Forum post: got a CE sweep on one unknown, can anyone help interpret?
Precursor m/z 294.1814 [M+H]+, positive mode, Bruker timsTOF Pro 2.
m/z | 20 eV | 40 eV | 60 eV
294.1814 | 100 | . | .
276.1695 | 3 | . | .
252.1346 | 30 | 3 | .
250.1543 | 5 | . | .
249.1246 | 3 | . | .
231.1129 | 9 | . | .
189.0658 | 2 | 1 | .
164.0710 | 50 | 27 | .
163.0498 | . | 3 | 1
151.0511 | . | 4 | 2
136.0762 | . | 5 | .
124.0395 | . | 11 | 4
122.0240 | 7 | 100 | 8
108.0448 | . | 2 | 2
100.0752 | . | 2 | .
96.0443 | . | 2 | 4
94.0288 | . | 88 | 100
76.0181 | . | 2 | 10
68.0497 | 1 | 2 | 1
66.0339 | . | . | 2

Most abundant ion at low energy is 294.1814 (C15H24N3O3+); at high energy it is 94.0288 (C5H4NO+).
Determine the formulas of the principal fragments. 252.1346 C12H18N3O3+, 164.0710 C9H10NO2+, 124.0395 C6H6NO2+, 122.0240 C6H4NO2+, 94.0288 C5H4NO+, 76.0181 C5H2N+. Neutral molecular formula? C15H23N3O3. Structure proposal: CC(C)Oc1cncc(C(=O)N2CC(O)C(N(C)C)C2)c1.
